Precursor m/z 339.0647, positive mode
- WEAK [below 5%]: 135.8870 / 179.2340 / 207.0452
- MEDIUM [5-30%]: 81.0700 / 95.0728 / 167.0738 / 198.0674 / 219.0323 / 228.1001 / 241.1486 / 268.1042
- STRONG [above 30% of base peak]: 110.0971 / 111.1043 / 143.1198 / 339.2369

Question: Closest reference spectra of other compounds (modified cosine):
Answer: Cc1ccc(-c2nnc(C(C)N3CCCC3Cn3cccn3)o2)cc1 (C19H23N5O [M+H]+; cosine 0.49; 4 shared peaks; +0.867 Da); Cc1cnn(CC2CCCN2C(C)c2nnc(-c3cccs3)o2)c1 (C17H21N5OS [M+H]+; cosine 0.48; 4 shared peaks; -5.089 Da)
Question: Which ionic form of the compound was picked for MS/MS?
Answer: [M+H]+
Question: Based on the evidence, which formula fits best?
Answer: C14H14N2O6S
Question: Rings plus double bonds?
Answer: 9
Question: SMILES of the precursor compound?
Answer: n1ccc(-c2ccccc2S(=O)(=O)N2CCOC(C(=O)O)C2)o1
Question: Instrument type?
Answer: Bruker timsTOF Pro 2
Question: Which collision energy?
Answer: stepped 20/40/60 eV
Question: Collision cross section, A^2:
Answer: 185.1
